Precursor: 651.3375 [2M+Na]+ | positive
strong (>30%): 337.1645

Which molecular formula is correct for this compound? C17H22N4O2
Proposed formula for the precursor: C34H44N8NaO4+
Q: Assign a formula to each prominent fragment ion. 337.1645 C17H22N4NaO2+
Sum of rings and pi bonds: 9
Instrument: Bruker timsTOF Pro 2
CE: 20 eV
Collision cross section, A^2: 264.4
